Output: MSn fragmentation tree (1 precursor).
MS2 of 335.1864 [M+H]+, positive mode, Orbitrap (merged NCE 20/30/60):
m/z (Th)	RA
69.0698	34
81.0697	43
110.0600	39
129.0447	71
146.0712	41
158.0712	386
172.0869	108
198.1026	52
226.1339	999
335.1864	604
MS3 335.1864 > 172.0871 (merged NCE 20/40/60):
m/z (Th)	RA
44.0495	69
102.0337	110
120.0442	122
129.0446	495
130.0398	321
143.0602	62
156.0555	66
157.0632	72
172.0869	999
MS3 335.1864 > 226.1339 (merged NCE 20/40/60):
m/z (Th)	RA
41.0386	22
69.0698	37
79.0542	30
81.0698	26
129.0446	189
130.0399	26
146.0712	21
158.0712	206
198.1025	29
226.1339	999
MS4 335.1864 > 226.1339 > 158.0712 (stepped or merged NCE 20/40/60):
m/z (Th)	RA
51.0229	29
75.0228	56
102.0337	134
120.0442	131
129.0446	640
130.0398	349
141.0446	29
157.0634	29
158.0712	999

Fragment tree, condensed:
C20H23N4O+ -(C10H13NO)-> C10H10N3+
C20H23N4O+ -(C6H7NO)-> C14H16N3+ -(C5H8)-> C9H8N3+
Anyone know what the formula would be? C20H22N4O
Structure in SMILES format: Cc1cccnc1OCC1CCN(c2ncnc3ccccc23)CC1
Name: 4-(4-{[(3-methylpyridin-2-yl)oxy]methyl}piperidin-1-yl)quinazoline
